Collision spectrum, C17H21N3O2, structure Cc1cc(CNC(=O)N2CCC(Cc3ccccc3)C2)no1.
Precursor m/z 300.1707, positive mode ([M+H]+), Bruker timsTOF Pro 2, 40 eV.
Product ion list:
m/z (Th);int [%]
91.055;100
96.045;4
103.054;2
105.070;13
115.054;8
117.070;74
128.062;10
129.071;3
130.078;13
143.086;25
145.101;75
160.113;6
162.128;8
170.098;3
188.109;7
